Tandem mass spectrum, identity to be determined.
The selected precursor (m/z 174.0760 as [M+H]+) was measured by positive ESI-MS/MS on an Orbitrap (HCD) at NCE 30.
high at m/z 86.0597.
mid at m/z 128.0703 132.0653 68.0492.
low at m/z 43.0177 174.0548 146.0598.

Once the [M+H]+ adduct is accounted for, M = 174.0760 - 1.0073 = 173.0687 Da.
Only C7H11NO4 fits within 5 ppm (-0.5 ppm, RDBE 3).
My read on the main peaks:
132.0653 C5H10NO3+, loss of ketene (C2H2O)
128.0703 C6H10NO2+, loss of formic acid (or H2O + CO) (CH2O2)
86.0597 C4H8NO+, loss of C3H4O3
68.0492 C4H6N+, loss of C3H6O4
Annotation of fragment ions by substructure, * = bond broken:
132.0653 *N1CC(O)CC1C(=O)O
128.0703 *C1CC(O)CN1C(C)=O
86.0597 *C1CC(O)CN1*
Likely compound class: Amino acids, peptides, and analogues
Answer: C7H11NO4, CC(=O)N1CC(O)CC1C(=O)O
